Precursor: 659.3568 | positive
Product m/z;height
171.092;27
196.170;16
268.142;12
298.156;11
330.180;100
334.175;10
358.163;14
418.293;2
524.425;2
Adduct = [2M+H]+
Formula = C18H23N3O3
Precursor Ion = C36H47N6O6+
Smiles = COC1(C(=O)NCc2cccc(-c3cnn(C)c3)c2)CCOCC1
Instrument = Bruker timsTOF Pro 2
Collision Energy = stepped 20/40/60 eV
Ccs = 254.2
